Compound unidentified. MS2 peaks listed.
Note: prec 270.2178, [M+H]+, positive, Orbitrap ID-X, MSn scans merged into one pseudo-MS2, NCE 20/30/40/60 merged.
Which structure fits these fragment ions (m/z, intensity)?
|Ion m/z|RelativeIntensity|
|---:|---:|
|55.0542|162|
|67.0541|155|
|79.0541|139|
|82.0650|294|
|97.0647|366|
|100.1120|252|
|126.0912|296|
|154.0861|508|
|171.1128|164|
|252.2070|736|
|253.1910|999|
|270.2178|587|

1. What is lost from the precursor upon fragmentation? H3N (ammonia) to 253.1910; H2O (water) to 252.2070
2. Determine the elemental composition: C14H27N3O2
3. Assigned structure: O1CCC2CNCC2(C(=O)NCC(N)(CC)CC)C1
